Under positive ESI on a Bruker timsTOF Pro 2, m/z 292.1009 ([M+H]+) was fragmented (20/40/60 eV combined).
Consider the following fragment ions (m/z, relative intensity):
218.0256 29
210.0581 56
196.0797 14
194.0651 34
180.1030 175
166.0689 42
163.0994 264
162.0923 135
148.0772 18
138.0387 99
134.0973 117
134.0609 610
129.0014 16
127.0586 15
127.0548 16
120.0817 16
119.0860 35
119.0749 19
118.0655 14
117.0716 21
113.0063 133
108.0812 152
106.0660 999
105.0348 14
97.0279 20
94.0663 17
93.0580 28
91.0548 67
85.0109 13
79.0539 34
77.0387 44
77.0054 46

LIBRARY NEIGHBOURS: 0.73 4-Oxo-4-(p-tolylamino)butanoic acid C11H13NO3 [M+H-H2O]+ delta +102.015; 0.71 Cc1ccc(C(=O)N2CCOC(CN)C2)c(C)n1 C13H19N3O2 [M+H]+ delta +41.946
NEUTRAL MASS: 291.0929
FORMULA: C15H17NO3S
FRAGMENTS: 163.0994 C10H13NO+, 162.0923 C10H12NO+, 134.0973 C9H12N+, 134.0609 C8H8NO+, 113.0063 C5H5OS+, 108.0812 C7H10N+, 106.0660 C7H8N+, 91.0548 C7H7+
SMILES: Cc1ccccc1NC(=O)C(C)S(=O)c1ccoc1C
NAME: 2-[(2-methylfuran-3-yl)sulfinyl]-N-(2-methylphenyl)propanamide
